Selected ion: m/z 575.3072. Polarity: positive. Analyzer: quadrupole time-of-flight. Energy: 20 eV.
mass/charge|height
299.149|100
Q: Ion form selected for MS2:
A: [2M+Na]+
Q: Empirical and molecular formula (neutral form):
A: C14H20N4O2
Q: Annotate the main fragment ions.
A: 299.149 C14H20N4NaO2+
